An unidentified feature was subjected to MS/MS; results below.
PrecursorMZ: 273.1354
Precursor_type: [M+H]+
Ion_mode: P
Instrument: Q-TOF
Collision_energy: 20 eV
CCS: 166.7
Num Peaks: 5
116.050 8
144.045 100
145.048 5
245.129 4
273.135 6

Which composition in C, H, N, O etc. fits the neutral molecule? C14H16N4O2. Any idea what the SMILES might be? c1(C(=O)N2CCC(OC)C2)cccc(-n2ccnn2)c1.
